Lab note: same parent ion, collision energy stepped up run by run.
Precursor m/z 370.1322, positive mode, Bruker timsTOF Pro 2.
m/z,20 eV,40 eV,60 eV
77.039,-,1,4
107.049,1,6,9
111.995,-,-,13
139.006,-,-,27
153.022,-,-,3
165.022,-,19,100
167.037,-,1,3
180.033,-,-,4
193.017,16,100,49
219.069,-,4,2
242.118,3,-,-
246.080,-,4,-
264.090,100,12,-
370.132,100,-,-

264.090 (C13H15ClN3O+) is most intense at low collision energy but is overtaken by 165.022 (C8H6ClN2+) at high collision energy.
1. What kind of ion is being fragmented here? [M+H]+
2. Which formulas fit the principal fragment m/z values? 264.090 C13H15ClN3O+, 193.017 C9H6ClN2O+, 165.022 C8H6ClN2+
3. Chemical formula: C20H20ClN3O2
4. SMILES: CC1(C)CN(Cc2cc(=O)n3cc(Cl)ccc3n2)Cc2ccccc2O1
